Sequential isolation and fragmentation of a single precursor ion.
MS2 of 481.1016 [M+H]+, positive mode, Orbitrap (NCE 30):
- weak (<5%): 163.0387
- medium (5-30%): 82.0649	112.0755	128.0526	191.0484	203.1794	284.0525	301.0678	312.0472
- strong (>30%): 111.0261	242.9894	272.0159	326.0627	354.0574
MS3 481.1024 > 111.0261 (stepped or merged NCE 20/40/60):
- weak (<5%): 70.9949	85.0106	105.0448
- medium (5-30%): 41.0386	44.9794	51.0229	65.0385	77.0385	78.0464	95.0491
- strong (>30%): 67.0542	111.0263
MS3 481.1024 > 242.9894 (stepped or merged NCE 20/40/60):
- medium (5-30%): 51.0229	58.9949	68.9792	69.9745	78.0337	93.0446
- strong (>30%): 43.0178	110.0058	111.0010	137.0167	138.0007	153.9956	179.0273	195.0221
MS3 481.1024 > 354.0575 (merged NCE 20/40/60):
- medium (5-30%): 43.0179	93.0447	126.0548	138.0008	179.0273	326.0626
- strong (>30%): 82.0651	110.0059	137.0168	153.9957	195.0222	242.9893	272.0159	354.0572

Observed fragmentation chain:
C20H25N4O4S3+ -(C14H18N4O4S2)-> C6H7S+
C20H25N4O4S3+ -(C12H18N2OS)-> C8H7N2O3S2+
C20H25N4O4S3+ -(C6H9NS)-> C14H16N3O4S2+
{"formula": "C20H24N4O4S3", "smiles": "Cc1nc(-c2cc(S(=O)(=O)N3CCC(C(=O)NCCc4cccs4)CC3)c(C)s2)no1"}
